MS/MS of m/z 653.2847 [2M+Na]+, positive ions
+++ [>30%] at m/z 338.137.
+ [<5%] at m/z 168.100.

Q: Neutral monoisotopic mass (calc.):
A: 315.1471
Q: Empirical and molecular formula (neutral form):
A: C18H21NO4
Q: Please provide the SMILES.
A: COCC1(O)CCN(C(=O)c2cc3ccccc3cc2O)CC1
Q: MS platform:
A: Bruker timsTOF Pro 2
Q: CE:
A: 20/40/60 eV combined
Q: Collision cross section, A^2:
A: 261.5
